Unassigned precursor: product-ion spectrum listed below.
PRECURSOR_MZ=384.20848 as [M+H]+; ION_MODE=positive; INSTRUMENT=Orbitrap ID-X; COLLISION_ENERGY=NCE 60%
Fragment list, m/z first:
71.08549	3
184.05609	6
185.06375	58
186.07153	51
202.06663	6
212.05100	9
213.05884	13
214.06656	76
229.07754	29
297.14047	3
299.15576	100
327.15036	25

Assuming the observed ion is [M+H]+, M is 384.20848 - 1.0073 = 383.2012 Da.
Neutral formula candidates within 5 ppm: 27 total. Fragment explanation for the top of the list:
C22H26FN3O2 +0.8 ppm, 100%
C13H29N5O8 -1.1 ppm, 100%
C15H34N3O4PS +1.1 ppm, 96%
Fragment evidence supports C22H26FN3O2 and C13H29N5O8 equally; accepted formula C22H26FN3O2 at +0.8 ppm with RDBE 11.
My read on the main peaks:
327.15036 C19H20FN2O2+, loss of C3H7N
299.15576 C18H20FN2O+, loss of C4H7NO
229.07754 C13H10FN2O+, loss of C9H17NO
214.06656 C13H9FNO+, loss of C9H18N2O
213.05884 C13H8FNO+, loss of C9H19N2O
186.07153 C12H9FN+, loss of C10H18N2O2
185.06375 C12H8FN+, loss of C10H19N2O2
Substructure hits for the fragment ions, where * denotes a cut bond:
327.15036 *C(=O)c1cc(F)c(C)c(-c2ccc(C(=O)NCC(C)(C)C)cn2)c1
299.15576 *c1cc(F)c(C)c(-c2ccc(C(=O)NCC(C)(C)C)cn2)c1
186.07153 *c1ccc(-c2cc(*)cc(F)c2C)nc1
185.06375 *c1ccc(-c2cc(*)cc(F)c2C)nc1
These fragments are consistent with Losmapimod, C22H26FN3O2 (Cc1c(F)cc(C(=O)NC2CC2)cc1-c1ccc(C(=O)NCC(C)(C)C)cn1).
Chemical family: Pyridines and derivatives / Phenylpyridines
